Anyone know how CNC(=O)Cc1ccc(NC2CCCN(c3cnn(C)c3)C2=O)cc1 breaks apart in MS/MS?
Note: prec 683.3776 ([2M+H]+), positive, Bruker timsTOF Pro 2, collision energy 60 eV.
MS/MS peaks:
[342.1926, 0.07] "C18H24N5O2+"
[324.1841, 0.12] "C18H22N5O+"
[284.1645, 0.02]
[283.1554, 0.47] "C16H19N4O+"
[217.1336, 0.46] "C13H17N2O+"
[178.0983, 0.10] "C9H12N3O+"
[150.1033, 1.00] "C8H12N3+"
[106.0648, 0.04] "C7H8N+"
